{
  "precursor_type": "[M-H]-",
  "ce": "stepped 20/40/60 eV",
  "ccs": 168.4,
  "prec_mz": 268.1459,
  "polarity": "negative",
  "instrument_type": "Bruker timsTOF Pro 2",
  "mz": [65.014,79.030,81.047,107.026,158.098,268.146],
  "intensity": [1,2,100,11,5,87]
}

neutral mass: 269.1528
precursor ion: C16H18N3O-
fragments: 158.098 C11H12N-, 107.026 C5H3N2O-, 81.047 C4H5N2-
formula: C16H19N3O
rdbe: 9
groups: amide, benzene ring, pyrazole
smiles: Cc1ccc2c(c1)C(NC(=O)Cc1ccn[nH]1)C(C)C2
